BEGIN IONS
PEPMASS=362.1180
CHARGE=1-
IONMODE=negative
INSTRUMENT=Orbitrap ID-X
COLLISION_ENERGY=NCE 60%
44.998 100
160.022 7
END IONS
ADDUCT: [M+HCOO]-
FORMULA: C16H19N3O2S
SMILES: O=C(NCc1ccnc(-c2cccs2)c1)NC1CCOCC1
